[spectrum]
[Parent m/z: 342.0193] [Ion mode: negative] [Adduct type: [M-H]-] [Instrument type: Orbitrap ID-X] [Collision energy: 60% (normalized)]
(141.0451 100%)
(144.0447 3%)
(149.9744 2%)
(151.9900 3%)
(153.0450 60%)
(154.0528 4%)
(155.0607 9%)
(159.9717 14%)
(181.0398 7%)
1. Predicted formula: C17H11Cl2N3O
2. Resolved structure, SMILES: N#Cc1cn(CC(=O)Nc2cccc(Cl)c2Cl)c2ccccc12
3. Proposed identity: 2-(3-cyano-1H-indol-1-yl)-N-(2,3-dichlorophenyl)acetamide
